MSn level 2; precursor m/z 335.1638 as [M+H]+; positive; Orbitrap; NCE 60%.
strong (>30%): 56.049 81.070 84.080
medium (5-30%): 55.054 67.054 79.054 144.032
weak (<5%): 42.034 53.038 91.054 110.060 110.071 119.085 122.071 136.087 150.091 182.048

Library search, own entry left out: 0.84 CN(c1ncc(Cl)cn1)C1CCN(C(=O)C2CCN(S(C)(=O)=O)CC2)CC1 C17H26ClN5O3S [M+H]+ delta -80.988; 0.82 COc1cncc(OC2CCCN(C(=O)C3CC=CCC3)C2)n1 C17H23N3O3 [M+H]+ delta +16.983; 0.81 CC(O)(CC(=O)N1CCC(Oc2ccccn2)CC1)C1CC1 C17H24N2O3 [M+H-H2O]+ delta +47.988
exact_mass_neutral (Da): 334.1560
Which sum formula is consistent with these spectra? C17H23ClN4O
Propose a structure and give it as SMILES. CN(c1ncc(Cl)cn1)C1CCN(C(=O)C2CC=CCC2)CC1
